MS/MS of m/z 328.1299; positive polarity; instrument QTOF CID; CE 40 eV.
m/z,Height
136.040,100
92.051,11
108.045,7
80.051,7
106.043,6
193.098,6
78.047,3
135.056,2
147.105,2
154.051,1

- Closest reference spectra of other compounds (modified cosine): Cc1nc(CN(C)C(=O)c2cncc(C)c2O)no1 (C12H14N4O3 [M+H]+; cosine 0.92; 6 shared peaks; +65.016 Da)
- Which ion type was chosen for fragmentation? [M+H]+
- MolecularFormula: C17H17N3O4
- MS2 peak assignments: 136.040 C7H6NO2+, 108.045 C6H6NO+, 92.051 C6H6N+
- Any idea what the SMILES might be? Cc1cc(=O)c(C(=O)N(Cc2ccc([N+](=O)[O-])cc2)C2CC2)c[nH]1
